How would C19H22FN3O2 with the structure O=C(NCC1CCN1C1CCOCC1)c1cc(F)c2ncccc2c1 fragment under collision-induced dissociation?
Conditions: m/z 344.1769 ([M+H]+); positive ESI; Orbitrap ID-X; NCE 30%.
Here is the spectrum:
<ions>
  <ion mz="42.034" intensity="22" ann="C2H4N+"/>
  <ion mz="70.065" intensity="720" ann="C4H8N+"/>
  <ion mz="84.081" intensity="62" ann="C5H10N+"/>
  <ion mz="109.045" intensity="21" ann="C7H6F+"/>
  <ion mz="110.096" intensity="39" ann="C7H12N+"/>
  <ion mz="114.091" intensity="999" ann="C6H12NO+"/>
  <ion mz="154.123" intensity="59" ann="C9H16NO+"/>
  <ion mz="231.093" intensity="637" ann="C13H12FN2O+"/>
</ions>
